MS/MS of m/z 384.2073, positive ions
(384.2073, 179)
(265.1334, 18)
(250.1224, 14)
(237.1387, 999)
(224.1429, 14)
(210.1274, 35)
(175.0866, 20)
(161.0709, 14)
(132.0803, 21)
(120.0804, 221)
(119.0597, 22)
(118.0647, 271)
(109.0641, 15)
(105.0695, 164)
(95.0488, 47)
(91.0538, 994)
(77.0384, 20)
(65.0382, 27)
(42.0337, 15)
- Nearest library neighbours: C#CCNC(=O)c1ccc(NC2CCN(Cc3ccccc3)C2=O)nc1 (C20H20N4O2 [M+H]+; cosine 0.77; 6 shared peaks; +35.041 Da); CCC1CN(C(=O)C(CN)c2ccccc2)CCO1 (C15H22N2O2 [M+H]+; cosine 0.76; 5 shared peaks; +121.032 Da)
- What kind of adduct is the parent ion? [M+H]+
- Formulas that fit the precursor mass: C17H27ClFN7 (-0.1 ppm), C25H25N3O (+0.7 ppm), C17H26F5N3O (+1.1 ppm), C14H28ClF2N7O (-3.1 ppm), C15H31FN3O5P (+3.9 ppm); 29 CHNOPSFCl formulas within 5 ppm
- Neutral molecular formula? C25H25N3O
- Which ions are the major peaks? 237.1387 C16H17N2+, 118.0647 C8H8N+, 91.0538 C7H7+
- Characteristic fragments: 91.0538 = benzyl/tropylium
- Structural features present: lactam, tertiary amine, benzene ring
- Which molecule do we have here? 1-benzyl-2-(4-methylphenyl)-3-[(1-phenylethylidene)amino]-4-imidazolidinone
- Structure, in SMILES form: CC(=NN1C(=O)CN(Cc2ccccc2)C1c1ccc(C)cc1)c1ccccc1
- Instrument: Orbitrap ID-X
- CE: stepped or merged NCE 20/30/60
